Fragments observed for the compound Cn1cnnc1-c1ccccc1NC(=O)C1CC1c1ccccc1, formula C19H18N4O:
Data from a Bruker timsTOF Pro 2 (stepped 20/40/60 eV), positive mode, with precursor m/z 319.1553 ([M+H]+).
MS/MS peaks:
dominant (>30%) | 175.099 [C9H11N4+]
intermediate (5-30%) | 91.054 [C7H7+], 115.055 [C9H7+], 117.070 [C9H9+], 127.055 [C10H7+], 133.065 [C9H9O+], 145.066 [C10H9O+], 319.156 [C19H19N4O+]
minor (<5%) | 92.051 [C6H6N+], 118.053, 134.071, 148.088, 160.075 [C10H10NO+]
Collision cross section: 180.3
